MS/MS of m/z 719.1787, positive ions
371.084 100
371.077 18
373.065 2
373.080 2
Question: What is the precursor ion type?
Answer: [2M+Na]+
Question: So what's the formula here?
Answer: C17H17FN2O3S
Question: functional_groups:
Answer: amide; aniline nitrogen; sulfonamide; benzene ring; aryl fluoride
Question: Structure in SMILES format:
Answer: c1c(F)ccc(NS(C)(=O)=O)c1C(=O)N1CCc2ccccc2C1
Question: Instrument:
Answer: Bruker timsTOF Pro 2
Question: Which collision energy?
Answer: 40 eV
Question: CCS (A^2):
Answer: 254.2
